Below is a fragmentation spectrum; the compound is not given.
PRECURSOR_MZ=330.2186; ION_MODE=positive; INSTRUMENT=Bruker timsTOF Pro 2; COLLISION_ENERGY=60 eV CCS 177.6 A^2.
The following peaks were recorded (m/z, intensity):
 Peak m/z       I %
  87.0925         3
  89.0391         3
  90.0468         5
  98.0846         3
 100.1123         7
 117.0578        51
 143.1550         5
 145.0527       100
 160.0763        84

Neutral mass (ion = [M+H]+): 330.2186 - 1.0073 = 329.2113 Da.
My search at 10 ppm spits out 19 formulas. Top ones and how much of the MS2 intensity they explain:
C19H27N3O2 +3.0 ppm, 99%
C9H25F2N9O2 +4.2 ppm, 40%
C12H24FN9O +7.7 ppm, 67%
Since C19H27N3O2 explains more fragment intensity than any rival, it was chosen (+3.0 ppm, RDBE 8).
Identify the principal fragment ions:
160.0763 C10H10NO+, loss of C9H18N2O
145.0527 C9H7NO+, loss of C10H21N2O
143.1550 C8H19N2+, loss of C11H9NO2
117.0578 C8H7N+, loss of C11H21N2O2
100.1123 C6H14N+, loss of C13H14N2O2
Which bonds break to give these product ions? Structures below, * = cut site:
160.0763 *Cc1c[nH]c2ccc(OC)cc12
145.0527 *c1c[nH]c2ccc(OC)cc12
143.1550 *N1CCN(C)CC1C(C)C
117.0578 *c1ccc2[nH]cc(*)c2c1
Assigned: 2-(5-methoxy-1H-indol-3-yl)-1-[4-methyl-2-(propan-2-yl)piperazin-1-yl]ethan-1-one / C19H27N3O2 / COc1ccc2[nH]cc(CC(=O)N3CCN(C)CC3C(C)C)c2c1
